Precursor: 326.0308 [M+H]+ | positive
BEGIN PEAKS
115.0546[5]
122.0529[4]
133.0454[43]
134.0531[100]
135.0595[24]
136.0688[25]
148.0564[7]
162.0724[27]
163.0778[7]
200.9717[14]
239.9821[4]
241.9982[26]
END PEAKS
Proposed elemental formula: C13H13BrFN3O. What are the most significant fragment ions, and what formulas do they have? 241.9982 C10H10BrFN+; 162.0724 C10H9FN+; 136.0688 C9H9F+; 134.0531 C9H7F+; 133.0454 C9H6F+. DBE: 8. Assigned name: 5-bromo-8-fluoro-2-[(5-methyl-1,3,4-oxadiazol-2-yl)methyl]-1,2,3,4-tetrahydroisoquinoline. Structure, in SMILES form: Cc1nnc(CN2CCc3c(Br)ccc(F)c3C2)o1. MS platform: Bruker timsTOF Pro 2. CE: 60 eV. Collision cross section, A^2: 163.4.
